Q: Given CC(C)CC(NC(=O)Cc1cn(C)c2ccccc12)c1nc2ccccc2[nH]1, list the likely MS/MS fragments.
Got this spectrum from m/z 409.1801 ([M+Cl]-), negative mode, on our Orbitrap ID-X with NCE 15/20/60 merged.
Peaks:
strong (>30%): 202.134 [C12H16N3-] 373.202 [C23H25N4O-]
medium (5-30%): 117.045 [C7H5N2-]
